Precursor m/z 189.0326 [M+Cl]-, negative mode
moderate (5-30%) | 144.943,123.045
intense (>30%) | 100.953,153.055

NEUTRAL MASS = 154.0630
FORMULA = C8H10O3
FRAGMENTS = 153.055 C8H9O3-, 123.045 C7H7O2-
NP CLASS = Shikimates and Phenylpropanoids > Phenylethanoids (C6-C2) > Phenylethanoids
SMILES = OCCc1ccc(O)c(O)c1
NAME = Hydroxytyrosol
REPORTED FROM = Olea europaea, Rehmannia glutinosa, Ligustrum vulgare and 7 more
INSTRUMENT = Orbitrap ID-X
COLLISION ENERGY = NCE 20%
